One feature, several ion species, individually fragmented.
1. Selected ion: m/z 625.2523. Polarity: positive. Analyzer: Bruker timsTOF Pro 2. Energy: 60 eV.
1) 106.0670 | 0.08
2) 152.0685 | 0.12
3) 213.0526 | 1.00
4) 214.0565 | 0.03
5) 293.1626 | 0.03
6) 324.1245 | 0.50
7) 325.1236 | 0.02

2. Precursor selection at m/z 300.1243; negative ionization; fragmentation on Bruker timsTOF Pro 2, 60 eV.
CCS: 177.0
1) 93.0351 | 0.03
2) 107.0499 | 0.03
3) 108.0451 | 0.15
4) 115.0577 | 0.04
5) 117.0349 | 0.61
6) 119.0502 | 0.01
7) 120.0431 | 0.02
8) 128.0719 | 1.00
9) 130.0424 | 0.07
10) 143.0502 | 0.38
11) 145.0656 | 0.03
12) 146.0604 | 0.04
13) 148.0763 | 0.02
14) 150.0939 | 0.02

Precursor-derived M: 301.1315 from 625.2523 as [2M+Na]+; 301.1316 from 300.1243 as [M-H]-.
FORMULA	C17H19NO4
FRAGMENTS	from the [2M+Na]+ precursor, 152.0685 C6H11NNaO2+, 106.0670 C7H8N+
SMILES	O=C(O)C1CCCCN1C(=O)CCc1cc2ccccc2o1
